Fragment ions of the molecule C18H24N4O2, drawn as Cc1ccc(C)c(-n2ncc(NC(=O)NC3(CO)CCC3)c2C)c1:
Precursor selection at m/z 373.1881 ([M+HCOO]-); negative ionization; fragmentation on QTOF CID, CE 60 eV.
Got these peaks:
# Tall [> 30 %]
98.024
# Medium [5–30 %]
122.034 126.056
